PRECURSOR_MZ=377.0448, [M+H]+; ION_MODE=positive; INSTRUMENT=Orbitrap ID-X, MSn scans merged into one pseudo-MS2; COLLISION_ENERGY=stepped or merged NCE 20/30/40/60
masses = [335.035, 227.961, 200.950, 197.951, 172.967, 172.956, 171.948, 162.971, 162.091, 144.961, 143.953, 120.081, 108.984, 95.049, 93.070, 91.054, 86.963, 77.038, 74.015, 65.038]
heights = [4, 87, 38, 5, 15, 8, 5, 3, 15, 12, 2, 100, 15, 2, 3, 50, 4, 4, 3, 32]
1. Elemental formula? C18H14Cl2N2O3
2. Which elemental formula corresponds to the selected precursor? C18H15Cl2N2O3+
3. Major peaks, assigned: 227.961 C9H4Cl2NO2+, 200.950 C8H3Cl2O2+, 172.956 C7H3Cl2O+, 162.091 C10H12NO+, 144.961 C6H3Cl2+, 120.081 C8H10N+, 108.984 C6H2Cl+, 91.054 C7H7+
4. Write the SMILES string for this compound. CC(=O)N(CN1C(=O)c2cc(Cl)c(Cl)cc2C1=O)c1ccccc1C
